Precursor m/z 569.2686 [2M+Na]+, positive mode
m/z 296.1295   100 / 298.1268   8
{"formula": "C13H23NO3S", "precursor_ion": "C26H46N2NaO6S2+", "fragments": "296.1295 C13H23NNaO3S+", "instrument": "Bruker timsTOF Pro 2", "collision_energy": "20/40/60 eV combined", "ccs": "242.7"}
